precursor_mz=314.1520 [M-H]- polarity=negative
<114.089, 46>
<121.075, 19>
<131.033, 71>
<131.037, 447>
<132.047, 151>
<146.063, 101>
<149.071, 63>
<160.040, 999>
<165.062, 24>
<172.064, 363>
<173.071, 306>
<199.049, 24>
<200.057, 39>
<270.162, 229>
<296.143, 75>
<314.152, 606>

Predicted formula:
C17H21N3O3
Going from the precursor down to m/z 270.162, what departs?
CO2
Which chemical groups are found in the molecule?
alcohol; urea; benzene ring; piperidine
What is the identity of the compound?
rac-(3R,5S)-3-hydroxy-5-methyl-N-(3-methyl-5-phenyl-1,2-oxazol-4-yl)piperidine-1-carboxamide
Tentative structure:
Cc1noc(-c2ccccc2)c1NC(=O)N1CC(C)CC(O)C1
Instrument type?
Bruker timsTOF Pro 2
Which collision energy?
20 eV
Collision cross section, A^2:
185.3
